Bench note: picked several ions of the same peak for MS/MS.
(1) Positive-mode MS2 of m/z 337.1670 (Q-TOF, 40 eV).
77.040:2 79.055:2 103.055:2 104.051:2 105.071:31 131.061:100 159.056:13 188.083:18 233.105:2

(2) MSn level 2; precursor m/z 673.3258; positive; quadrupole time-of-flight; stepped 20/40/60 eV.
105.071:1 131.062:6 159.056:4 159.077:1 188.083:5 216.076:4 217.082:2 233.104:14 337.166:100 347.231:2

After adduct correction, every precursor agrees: 336.1597 from 337.1670 as [M+H]+; 336.1593 from 673.3258 as [2M+H]+.
formula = C19H20N4O2
fragments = from the [M+H]+ precursor, 188.083 C10H10N3O+, 159.056 C9H7N2O+, 131.061 C8H7N2+, 105.071 C8H9+
smiles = CC(c1ccccc1)N(CC(N)=O)C(=O)Cc1c[nH]c2ncccc12
